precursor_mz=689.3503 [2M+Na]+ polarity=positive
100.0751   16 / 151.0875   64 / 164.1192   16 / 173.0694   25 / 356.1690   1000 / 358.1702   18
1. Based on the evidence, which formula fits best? C16H23N5O3
2. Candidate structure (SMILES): c1(C(=O)N2CC(OC)CC2c2nc(C)no2)cc(CC(C)C)n[nH]1
3. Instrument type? Bruker timsTOF Pro 2
4. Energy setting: 60 eV
5. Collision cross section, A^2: 264.1
